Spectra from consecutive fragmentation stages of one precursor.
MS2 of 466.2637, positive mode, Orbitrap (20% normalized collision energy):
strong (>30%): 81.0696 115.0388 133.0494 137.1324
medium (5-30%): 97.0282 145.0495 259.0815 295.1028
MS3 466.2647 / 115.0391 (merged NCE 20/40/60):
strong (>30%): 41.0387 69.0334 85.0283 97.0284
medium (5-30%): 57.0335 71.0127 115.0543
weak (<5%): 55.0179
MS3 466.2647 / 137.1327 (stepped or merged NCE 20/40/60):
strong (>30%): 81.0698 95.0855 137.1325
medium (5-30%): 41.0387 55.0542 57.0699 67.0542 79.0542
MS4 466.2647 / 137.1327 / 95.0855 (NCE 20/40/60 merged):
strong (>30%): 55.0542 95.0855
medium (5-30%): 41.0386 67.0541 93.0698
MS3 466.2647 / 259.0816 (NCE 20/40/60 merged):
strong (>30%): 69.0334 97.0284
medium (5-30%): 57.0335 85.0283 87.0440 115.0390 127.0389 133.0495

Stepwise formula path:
C21H40NO10+, minus C16H33NO7 gives C5H7O3+
C21H40NO10+, minus C11H23NO10 gives C10H17+, minus C3H6 gives C7H11+
C21H40NO10+, minus C10H25NO3 gives C11H15O7+
ADDUCT	[M+NH4]+
FORMULA	C21H36O10
NP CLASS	Terpenoids > Monoterpenoids
SMILES	CC(C)=CCCC(C)=CCOC1OC(COC2OCC(O)(CO)C2O)C(O)C(O)C1O
